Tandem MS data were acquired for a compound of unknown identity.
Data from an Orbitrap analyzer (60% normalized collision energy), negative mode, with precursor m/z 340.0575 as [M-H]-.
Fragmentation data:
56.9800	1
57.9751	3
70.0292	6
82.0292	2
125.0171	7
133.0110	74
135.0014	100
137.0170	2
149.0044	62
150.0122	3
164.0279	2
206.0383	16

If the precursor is [M-H]-, then M = 340.0575 + 1.0073 = 341.0648 Da.
51 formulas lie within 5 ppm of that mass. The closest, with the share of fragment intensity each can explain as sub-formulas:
C14H13F2N3O3S +0.6 ppm, 100%
C17H15N3OS2 -2.6 ppm, 100%
C11H14F3N3O4S -2.7 ppm, 100%
C9H14ClF2N7OS +3.1 ppm, 100%
C8H14F2N7O2PS +3.6 ppm, 100%
Rather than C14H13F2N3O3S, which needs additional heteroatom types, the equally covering C17H15N3OS2 is selected (-2.6 ppm, RDBE 12).
Given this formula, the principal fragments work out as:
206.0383 C9H8N3OS-, loss of C8H6S
149.0044 C6H3N3S-, loss of C11H11OS
135.0014 C6H3N2S-, loss of C11H11NOS
133.0110 C8H5S-, loss of C9H9N3OS
70.0292 C3H4NO-, loss of C14H10N2S2
The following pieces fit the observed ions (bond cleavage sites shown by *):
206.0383 *C(C)(O)CNc1nc2cnccc2s1
149.0044 *Nc1nc2cnccc2s1
135.0014 *c1nc2cnccc2s1
133.0110 *c1cc2ccccc2s1
Everything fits CC(O)(CNc1nc2cnccc2s1)c1cc2ccccc2s1, a C17H15N3OS2 molecule.
